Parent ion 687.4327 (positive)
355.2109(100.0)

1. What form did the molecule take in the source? [2M+Na]+
2. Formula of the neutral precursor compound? C18H28N4O2
3. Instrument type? Bruker timsTOF Pro 2
4. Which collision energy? 40 eV
5. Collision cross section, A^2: 266.6
